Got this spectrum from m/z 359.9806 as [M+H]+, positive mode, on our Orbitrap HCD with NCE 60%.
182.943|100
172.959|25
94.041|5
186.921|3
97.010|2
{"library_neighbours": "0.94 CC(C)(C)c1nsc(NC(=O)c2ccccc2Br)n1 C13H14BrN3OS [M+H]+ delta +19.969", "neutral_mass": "358.9728", "formula": "C15H10BrN3OS", "fragments": "182.943 C7H4BrO+", "smiles": "O=C(Nc1nc(-c2ccccc2)ns1)c1cccc(Br)c1"}
